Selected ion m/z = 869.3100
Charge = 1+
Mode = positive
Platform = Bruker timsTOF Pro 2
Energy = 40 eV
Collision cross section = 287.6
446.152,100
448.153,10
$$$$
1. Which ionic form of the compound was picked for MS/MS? [2M+Na]+
2. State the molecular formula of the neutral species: C23H25N3O3S
3. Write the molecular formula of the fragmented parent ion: C46H50N6NaO6S2+
